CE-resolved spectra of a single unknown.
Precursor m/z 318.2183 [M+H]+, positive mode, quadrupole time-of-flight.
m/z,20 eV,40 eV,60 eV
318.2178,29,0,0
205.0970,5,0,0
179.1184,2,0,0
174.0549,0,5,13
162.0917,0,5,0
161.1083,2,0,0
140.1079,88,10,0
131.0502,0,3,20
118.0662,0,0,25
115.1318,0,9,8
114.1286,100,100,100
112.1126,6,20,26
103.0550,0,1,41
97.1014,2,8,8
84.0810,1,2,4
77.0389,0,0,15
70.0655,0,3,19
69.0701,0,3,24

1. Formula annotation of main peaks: 174.0549 C10H8NO2+; 140.1079 C8H14NO+; 131.0502 C9H7O+; 118.0662 C8H8N+; 114.1286 C7H16N+; 112.1126 C7H14N+; 103.0550 C8H7+; 77.0389 C6H5+
2. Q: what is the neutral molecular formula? C18H27N3O2
3. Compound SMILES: CNC(=O)c1cccc(CCNC(=O)N2CCC(C)CC2C)c1
